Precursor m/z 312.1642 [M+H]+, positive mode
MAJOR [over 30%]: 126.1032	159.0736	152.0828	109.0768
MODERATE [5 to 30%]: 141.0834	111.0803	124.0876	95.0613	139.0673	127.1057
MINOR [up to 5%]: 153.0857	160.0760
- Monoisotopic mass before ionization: 311.1558
- Possible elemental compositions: C13H24ClF2N3O (-2.2 ppm), C14H19F2N5O (+3.7 ppm), C13H27ClFN3S (-9.3 ppm); 23 CHNOPSFCl formulas within 10 ppm
- Composition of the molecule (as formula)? C14H19F2N5O
- Which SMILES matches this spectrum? Cc1nn(C)c(NC(=O)Cc2c(C)nn(C(F)F)c2C)c1C
- Instrument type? Bruker timsTOF Pro 2
- CE: 40 eV
